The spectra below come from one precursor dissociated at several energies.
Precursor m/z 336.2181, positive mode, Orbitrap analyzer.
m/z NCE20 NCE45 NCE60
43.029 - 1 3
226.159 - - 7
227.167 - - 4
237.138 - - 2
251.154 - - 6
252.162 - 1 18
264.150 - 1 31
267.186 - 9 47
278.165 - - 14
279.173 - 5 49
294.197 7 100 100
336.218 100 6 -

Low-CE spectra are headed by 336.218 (C20H26N5+); high-CE spectra are headed by 294.197 (C19H24N3+).
Q: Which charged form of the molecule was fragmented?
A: [M+H]+
Q: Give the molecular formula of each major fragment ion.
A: 294.197 C19H24N3+; 279.173 C18H21N3+; 278.165 C18H20N3+; 267.186 C18H23N2+; 252.162 C17H20N2+
Q: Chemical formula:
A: C20H25N5
Q: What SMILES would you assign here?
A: CC(C)(C)c1ccnc(-c2cc(C(C)(C)C)cc(C(N)=NC#N)n2)c1
